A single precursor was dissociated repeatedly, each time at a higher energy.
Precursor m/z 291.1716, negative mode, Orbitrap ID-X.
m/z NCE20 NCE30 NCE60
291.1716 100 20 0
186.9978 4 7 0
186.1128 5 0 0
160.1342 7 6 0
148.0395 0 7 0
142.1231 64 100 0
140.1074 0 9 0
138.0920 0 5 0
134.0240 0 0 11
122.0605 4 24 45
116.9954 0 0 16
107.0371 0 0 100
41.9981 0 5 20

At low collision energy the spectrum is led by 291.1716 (C16H23N2O3-); at high energy, 107.0371 (C6H5NO-) takes over.
{"adduct": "[M-H]-", "fragments": "142.1231 C8H16NO-; 134.0240 C7H4NO2-; 122.0605 C7H8NO-; 107.0371 C6H5NO-; 41.9981 CNO-", "formula": "C16H24N2O3", "smiles": "N(C(=O)N1CCC(CC)(CO)CC1)c1cccc(OC)c1"}
